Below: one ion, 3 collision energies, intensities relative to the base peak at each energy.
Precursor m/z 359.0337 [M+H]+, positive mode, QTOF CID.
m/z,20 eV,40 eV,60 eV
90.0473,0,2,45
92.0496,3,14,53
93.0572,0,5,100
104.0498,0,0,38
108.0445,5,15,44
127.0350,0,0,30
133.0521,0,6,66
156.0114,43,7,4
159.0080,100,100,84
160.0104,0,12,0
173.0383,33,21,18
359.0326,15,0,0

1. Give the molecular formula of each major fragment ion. 156.0114 C6H6NO2S+; 133.0521 C8H7NO+; 104.0498 C7H6N+; 93.0572 C6H7N+; 92.0496 C6H6N+
2. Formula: C14H12F2N2O3S2
3. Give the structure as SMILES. C(Sc1ccc(F)cc1F)C(=O)Nc1ccc(S(N)(=O)=O)cc1
